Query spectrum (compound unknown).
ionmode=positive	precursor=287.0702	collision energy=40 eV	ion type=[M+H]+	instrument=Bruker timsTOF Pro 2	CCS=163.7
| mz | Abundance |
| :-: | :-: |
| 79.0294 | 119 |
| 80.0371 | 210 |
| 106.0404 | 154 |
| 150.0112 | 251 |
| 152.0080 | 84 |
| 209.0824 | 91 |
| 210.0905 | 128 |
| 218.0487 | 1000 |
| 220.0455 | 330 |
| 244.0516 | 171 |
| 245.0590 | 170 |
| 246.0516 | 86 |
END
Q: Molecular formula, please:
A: C14H11ClN4O
Q: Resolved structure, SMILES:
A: CC(=O)Nc1c(-c2ccc(Cl)cc2)nc2ncccn12
